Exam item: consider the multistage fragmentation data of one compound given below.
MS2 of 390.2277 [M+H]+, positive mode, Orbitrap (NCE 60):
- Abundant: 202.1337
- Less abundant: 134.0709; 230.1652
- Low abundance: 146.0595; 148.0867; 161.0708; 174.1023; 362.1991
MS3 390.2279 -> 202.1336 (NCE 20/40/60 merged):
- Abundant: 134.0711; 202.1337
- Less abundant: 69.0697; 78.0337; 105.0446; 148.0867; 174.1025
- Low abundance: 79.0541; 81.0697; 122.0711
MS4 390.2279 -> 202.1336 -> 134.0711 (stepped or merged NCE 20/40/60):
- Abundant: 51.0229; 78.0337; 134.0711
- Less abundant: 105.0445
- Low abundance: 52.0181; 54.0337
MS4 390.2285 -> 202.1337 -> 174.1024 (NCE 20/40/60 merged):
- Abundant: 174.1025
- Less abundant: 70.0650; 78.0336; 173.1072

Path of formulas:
C23H28N5O+ -(C11H12N2O)-> C12H16N3+ -(C5H8)-> C7H8N3+
C23H28N5O+ -(C11H12N2O)-> C12H16N3+ -(C2H4)-> C10H12N3+
{"formula": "C23H27N5O", "smiles": "Cc1nc2ccccc2c(=O)n1CC1CCN(c2cc(C3CCC3)ncn2)CC1"}
